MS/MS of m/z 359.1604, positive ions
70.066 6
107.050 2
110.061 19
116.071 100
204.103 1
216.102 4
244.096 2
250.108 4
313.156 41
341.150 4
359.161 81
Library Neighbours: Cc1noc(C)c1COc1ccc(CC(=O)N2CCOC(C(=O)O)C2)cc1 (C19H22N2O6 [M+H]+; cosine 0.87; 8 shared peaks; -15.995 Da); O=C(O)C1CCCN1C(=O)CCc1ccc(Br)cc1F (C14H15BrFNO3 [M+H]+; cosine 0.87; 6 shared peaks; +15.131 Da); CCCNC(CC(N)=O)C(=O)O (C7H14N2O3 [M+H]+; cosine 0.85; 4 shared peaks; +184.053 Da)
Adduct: [M+H]+
Neutral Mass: 358.1529
Formula: C19H22N2O5
Precursor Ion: C19H23N2O5+
Fragments: 313.156 C18H21N2O3+, 116.071 C5H10NO2+, 110.061 C6H8NO+
Diagnostic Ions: 70.066 = pyrrolinium (proline/pyrrolidine immonium)
Smiles: Cc1noc(C)c1COc1ccc(CC(=O)N2CCCC2C(=O)O)cc1
Instrument: Bruker timsTOF Pro 2
Collision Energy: 20 eV
Ccs: 170.0
